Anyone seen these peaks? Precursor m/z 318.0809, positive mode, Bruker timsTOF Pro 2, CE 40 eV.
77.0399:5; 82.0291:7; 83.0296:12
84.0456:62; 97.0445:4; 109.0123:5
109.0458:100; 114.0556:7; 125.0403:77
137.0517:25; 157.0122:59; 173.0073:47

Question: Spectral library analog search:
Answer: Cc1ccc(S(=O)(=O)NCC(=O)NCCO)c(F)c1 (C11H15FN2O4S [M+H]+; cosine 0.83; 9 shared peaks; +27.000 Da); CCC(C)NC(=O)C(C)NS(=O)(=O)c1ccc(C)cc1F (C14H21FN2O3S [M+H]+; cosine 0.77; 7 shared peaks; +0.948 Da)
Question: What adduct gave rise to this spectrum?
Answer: [M+H]+
Question: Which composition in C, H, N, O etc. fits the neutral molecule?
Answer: C13H16FNO5S
Question: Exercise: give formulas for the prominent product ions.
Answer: 173.0073 C7H6FO2S+, 157.0122 C7H6FOS+, 137.0517 C4H11NO2S+, 109.0458 C7H6F+, 84.0456 C4H6NO+
Question: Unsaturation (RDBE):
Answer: 6
Question: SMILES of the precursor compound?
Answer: COC(=O)C1CN(S(=O)(=O)c2ccc(C)cc2F)CCO1
